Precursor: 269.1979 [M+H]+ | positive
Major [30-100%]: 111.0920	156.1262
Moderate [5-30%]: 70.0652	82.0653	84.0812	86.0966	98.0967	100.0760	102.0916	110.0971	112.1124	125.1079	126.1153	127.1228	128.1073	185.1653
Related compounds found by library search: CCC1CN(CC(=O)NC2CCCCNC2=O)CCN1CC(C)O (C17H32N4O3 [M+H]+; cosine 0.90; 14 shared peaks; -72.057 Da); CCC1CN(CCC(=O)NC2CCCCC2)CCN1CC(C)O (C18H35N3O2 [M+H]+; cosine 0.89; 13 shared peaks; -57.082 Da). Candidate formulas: C10H25FN4O3 (-1.7 ppm), C13H24N4O2 (+2.6 ppm), C8H25ClN8 (+5.8 ppm). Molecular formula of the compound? C13H24N4O2. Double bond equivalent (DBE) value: 4. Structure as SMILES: CCC1CN(Cc2noc(C)n2)CCN1CC(C)O. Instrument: Bruker timsTOF Pro 2. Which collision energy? 40 eV. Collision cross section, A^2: 164.6.
